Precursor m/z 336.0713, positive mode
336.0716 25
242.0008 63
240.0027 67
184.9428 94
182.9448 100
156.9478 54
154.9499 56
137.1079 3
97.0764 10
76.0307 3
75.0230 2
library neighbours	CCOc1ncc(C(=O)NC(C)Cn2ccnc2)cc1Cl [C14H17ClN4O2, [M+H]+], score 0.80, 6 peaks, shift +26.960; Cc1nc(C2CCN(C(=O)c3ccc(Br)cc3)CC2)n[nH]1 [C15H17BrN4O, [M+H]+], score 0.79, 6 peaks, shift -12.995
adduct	[M+H]+
formula	C15H18BrN3O
fragments	240.0027 C10H11BrNO+, 182.9448 C7H4BrO+, 154.9499 C6H4Br+, 97.0764 C5H9N2+, 76.0307 C6H4+
groups	amide; benzene ring; pyrazole; aryl bromide
smiles	Cc1cc(C)n(C(C)CNC(=O)c2cccc(Br)c2)n1
instrument	Bruker timsTOF Pro 2
collision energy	stepped 20/40/60 eV
ccs	171.8
